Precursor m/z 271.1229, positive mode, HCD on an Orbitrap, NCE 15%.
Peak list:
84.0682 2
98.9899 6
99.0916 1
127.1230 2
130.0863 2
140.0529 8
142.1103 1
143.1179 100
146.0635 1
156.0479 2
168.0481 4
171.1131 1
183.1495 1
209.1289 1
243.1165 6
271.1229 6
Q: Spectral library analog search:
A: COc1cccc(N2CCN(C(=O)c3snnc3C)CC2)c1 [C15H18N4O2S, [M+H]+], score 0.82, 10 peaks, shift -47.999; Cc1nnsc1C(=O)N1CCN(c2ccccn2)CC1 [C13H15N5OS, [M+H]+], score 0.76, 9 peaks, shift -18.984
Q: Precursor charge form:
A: [M+H]+
Q: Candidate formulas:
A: C19H14N2 (-0.3 ppm), C11H18N4O2S (+2.1 ppm), C10H23ClN2O2S (-4.6 ppm); 13 CHNOPSFCl formulas within 5 ppm
Q: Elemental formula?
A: C11H18N4O2S
Q: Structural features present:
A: amide; alcohol; tertiary amine; piperazine
Q: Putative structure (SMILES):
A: C(C)(O)CN1CCN(C(=O)c2snnc2C)CC1
